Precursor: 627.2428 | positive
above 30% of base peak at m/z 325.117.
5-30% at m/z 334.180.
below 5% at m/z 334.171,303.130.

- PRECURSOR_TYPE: [2M+Na]+
- Based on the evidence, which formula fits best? C16H18N2O4
- Formula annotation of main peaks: 325.117 C16H18N2NaO4+
- Instrument: Bruker timsTOF Pro 2
- Which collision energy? 20 eV
- Collision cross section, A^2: 236.6
